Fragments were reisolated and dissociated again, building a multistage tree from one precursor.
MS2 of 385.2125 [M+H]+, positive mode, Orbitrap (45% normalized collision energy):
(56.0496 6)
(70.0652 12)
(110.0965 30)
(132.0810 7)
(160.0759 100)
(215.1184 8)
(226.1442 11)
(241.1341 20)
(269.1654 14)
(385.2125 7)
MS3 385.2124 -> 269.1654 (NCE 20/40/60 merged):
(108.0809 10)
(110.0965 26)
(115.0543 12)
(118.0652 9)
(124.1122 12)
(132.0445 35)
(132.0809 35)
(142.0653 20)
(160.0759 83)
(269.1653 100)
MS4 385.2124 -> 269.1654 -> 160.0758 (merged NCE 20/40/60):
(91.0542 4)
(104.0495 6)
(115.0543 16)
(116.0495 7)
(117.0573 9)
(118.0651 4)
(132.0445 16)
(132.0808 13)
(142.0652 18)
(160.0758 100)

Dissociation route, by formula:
C22H29N2O4+ -(C5H8O3)-> C17H21N2O+ -(C7H11N)-> C10H10NO+
- Elemental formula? C22H28N2O4
- Based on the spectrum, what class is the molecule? Organoheterocyclic compounds / Indolizidines
- Structure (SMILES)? COC=C(C(=O)OC)C1CC2N(CCC23C(=O)Nc2ccccc23)CC1CC
